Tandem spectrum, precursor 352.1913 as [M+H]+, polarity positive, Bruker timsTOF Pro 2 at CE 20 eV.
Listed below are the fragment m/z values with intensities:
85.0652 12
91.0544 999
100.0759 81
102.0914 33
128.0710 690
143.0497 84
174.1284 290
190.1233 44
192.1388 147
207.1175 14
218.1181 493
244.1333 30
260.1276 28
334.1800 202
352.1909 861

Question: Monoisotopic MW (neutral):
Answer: 351.1834
Question: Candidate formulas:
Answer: C22H25NO3 (+1.7 ppm), C10H25F4N7S (+3.4 ppm), C16H30ClNO5 (+7.9 ppm), C19H29NO3S (-7.9 ppm); 39 CHNOPSFCl formulas within 10 ppm
Question: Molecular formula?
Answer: C22H25NO3
Question: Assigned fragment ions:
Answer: 334.1800 C22H24NO2+; 218.1181 C13H16NO2+; 192.1388 C12H18NO+; 174.1284 C12H16N+; 143.0497 C10H7O+; 128.0710 C6H10NO2+; 100.0759 C5H10NO+; 91.0544 C7H7+
Question: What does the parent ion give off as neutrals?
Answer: H2O (water) to 334.1800
Question: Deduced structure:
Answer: C1C(COCc2ccccc2)CCN1C(=O)C1(O)Cc2ccccc2C1
